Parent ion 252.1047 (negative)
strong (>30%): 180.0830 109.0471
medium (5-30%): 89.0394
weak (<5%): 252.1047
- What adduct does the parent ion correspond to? [M-H]-
- What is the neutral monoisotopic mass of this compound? 253.1114
- Candidate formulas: C13H16FNO3 (+2.2 ppm), C10H17F2NO4 (-2.3 ppm), C8H20ClN5S (-3.2 ppm), C8H17ClFN5O (+5.6 ppm), C7H17FN5O2P (+6.3 ppm); 15 CHNOPSFCl formulas within 10 ppm
- Identify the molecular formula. C13H16FNO3
- Fragment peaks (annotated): 180.0830 C10H11FNO-, 109.0471 C7H6F-, 89.0394 C7H5-
- Resolved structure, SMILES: CCN(CCC(=O)O)C(=O)c1cc(F)ccc1C
- MS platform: Bruker timsTOF Pro 2
- Which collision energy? stepped 20/40/60 eV
- CCS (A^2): 160.8
